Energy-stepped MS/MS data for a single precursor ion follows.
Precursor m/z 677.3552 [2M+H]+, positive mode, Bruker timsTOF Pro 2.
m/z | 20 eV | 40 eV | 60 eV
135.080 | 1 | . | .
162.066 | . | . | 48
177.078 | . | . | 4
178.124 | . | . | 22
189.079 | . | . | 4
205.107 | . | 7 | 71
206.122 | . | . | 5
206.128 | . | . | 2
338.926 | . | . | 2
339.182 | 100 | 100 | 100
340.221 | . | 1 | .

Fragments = 339.182 C19H23N4O2+, 205.107 C10H13N4O+, 178.124 C11H16NO+, 162.066 C8H8N3O+
Formula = C19H22N4O2
Smiles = CCN(C(=O)c1cnc2[nH]c(C)nc2c1)C(C)c1cccc(OC)c1
